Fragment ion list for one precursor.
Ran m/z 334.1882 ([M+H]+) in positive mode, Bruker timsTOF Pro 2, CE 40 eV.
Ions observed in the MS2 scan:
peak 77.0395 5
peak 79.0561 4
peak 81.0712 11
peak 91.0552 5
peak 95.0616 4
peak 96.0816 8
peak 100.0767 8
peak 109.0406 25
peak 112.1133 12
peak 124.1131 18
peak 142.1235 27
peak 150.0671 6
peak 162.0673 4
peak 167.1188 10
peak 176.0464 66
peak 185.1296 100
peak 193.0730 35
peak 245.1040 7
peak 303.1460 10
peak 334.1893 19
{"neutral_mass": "333.1801", "precursor_ion": "C16H24N5O3+", "fragments": "193.0730 C8H9N4O2+, 185.1296 C9H17N2O2+, 176.0464 C8H6N3O2+, 167.1188 C9H15N2O+, 142.1235 C8H16NO+, 124.1131 C8H14N+, 112.1133 C7H14N+, 81.0712 C6H9+", "formula": "C16H23N5O3", "rdbe": "8", "groups": "amide, alcohol, tertiary amine, piperidine, pyrazole", "smiles": "CN1CCC(CCO)(NC(=O)c2cc(-c3ccn(C)n3)on2)CC1"}
